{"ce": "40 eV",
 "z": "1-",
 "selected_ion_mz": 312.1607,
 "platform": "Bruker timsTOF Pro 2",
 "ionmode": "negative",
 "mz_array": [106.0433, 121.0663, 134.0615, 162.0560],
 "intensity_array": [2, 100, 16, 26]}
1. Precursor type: [M-H]-
2. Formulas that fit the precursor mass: C11H25ClFN5O2 (-0.3 ppm), C19H23NO3 (+0.6 ppm), C13H29Cl2N3O (-2.5 ppm); 27 CHNOPSFCl formulas within 10 ppm
3. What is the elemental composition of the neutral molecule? C19H23NO3
4. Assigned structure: CCc1cc(O)ccc1NC(=O)CCOc1ccc(C)cc1C
